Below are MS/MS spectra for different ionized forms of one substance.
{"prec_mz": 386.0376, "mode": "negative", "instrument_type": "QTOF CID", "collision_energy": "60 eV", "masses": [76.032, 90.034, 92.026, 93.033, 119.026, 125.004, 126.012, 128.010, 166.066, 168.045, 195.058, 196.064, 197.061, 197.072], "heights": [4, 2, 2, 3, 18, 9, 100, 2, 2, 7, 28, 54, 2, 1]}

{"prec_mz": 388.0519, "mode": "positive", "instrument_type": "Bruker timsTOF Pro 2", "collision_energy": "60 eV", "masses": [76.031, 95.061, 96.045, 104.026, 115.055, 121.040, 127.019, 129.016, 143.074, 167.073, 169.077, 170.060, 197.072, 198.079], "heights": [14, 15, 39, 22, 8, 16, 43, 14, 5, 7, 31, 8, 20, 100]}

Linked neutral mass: 387.0449 from 386.0376 as [M-H]-, 387.0446 from 388.0519 as [M+H]+
Formula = C18H14ClN3O3S
Fragments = from the [M+H]+ precursor, 197.072 C12H9N2O+, 169.077 C11H9N2+, 121.040 C6H5N2O+, 95.061 C5H7N2+, 76.031 C6H4+
Smiles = O=C(Nc1cccnc1)c1cccc(S(=O)(=O)Nc2cccc(Cl)c2)c1
